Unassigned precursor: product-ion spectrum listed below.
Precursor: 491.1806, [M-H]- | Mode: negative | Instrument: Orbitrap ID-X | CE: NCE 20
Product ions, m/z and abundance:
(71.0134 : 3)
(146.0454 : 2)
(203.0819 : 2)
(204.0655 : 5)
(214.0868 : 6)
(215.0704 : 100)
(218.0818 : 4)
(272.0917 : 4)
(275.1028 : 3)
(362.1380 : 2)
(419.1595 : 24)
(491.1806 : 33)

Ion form [M-H]-; neutral M computed as 491.1806 + 1.0073 = 492.1879.
Even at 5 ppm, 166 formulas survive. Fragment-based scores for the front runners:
C18H27F3N8O3S 0.0 ppm, 100%
C20H25FN8O6 -0.5 ppm, 100%
C27H28N2O7 -3.6 ppm, 100%
Tied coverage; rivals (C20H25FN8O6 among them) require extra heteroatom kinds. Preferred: C27H28N2O7, -3.6 ppm, RDBE 15.
Fragment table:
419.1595 C24H23N2O5-, loss of C3H4O2
272.0917 C15H14NO4-, loss of C12H13NO3
218.0818 C12H12NO3-, loss of C15H15NO4
215.0704 C13H11O3-, loss of C14H16N2O4
214.0868 C13H12NO2-, loss of C14H15NO5
204.0655 C11H10NO3-, loss of C16H17NO4
71.0134 C3H3O2-, loss of C24H24N2O5
Here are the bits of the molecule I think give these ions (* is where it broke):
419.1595 *NC(=O)C(Cc1ccccc1)NC(=O)COc1ccc2c3c(c(=O)oc2c1C)CCC3
272.0917 *NC(=O)COc1ccc2c3c(c(=O)oc2c1C)CCC3
218.0818 *C(Cc1ccccc1)C(=O)NCCC(=O)O
215.0704 *Oc1ccc2c3c(c(=O)oc2c1C)CCC3
Identified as EiM07-17364 (C27H28N2O7); SMILES: Cc1c(OCC(=O)NC(Cc2ccccc2)C(=O)NCCC(=O)O)ccc2c3c(c(=O)oc12)CCC3
